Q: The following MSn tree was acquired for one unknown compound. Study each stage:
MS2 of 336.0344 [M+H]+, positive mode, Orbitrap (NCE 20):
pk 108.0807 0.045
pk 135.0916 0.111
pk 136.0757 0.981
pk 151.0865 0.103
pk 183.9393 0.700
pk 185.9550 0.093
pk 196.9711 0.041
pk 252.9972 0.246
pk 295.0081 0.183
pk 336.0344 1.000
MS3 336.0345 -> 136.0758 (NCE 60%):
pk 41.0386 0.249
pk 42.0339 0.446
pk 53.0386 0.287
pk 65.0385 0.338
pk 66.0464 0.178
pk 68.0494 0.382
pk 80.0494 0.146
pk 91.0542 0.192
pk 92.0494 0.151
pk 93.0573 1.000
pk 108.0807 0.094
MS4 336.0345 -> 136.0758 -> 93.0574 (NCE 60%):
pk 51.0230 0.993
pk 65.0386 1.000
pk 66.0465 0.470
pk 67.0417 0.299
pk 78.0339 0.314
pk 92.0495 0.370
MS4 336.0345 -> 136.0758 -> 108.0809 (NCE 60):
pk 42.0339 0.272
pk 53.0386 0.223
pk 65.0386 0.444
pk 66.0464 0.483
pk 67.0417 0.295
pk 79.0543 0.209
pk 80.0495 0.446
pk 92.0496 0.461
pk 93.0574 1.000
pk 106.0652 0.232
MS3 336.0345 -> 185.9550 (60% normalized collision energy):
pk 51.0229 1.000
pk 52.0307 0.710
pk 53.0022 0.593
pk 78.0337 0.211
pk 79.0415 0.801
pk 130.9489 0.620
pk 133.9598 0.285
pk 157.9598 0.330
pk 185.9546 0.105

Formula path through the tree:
C14H15BrN3O2+ -(C6H5BrN2O)-> C8H10NO+ -(C2H3O)-> C6H7N+
C14H15BrN3O2+ -(C6H5BrN2O)-> C8H10NO+ -(CO)-> C7H10N+
C14H15BrN3O2+ -(C8H10N2O)-> C6H5BrNO+
FORMULA	C14H14BrN3O2
SMILES	Cc1cc(C2CCCN2C(=O)c2cncc(Br)c2)on1
